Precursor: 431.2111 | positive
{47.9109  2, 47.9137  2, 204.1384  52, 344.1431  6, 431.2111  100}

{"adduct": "[M+H]+", "formula": "C22H30N4O3S", "fragments": "344.1431 C18H22N3O2S+; 204.1384 C13H18NO+", "smiles": "Cc1ccc(C(CN2CCOCC2)NC(=O)C(=O)NCCc2sc(C)nc2C)cc1", "instrument": "Orbitrap ID-X", "collision_energy": "15% (normalized)"}
